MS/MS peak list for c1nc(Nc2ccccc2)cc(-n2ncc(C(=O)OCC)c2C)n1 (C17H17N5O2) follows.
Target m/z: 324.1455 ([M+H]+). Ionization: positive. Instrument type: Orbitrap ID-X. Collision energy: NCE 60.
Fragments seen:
mass=66.0334, height=4; mass=83.0599, height=5; mass=93.0568, height=5; mass=94.0647, height=3; mass=116.0490, height=5; mass=119.0599, height=3; mass=127.0497, height=17; mass=138.0545, height=5; mass=143.0599, height=100; mass=170.0709, height=6; mass=171.0788, height=4; mass=187.0974, height=6; mass=211.0976, height=3; mass=237.0768, height=6; mass=252.1240, height=5; mass=296.1142, height=51
